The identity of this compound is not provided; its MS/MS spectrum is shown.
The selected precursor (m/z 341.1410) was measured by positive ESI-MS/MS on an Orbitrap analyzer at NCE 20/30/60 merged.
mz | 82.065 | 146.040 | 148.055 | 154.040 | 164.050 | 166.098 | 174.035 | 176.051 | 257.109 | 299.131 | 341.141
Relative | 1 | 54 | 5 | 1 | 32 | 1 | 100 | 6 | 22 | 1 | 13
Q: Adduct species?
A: [M+H]+
Q: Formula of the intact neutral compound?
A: C18H17FN4O2
Q: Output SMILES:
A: Cc1nc(C2CCCCN2C(=O)c2cnc3ccc(F)cc3c2)no1
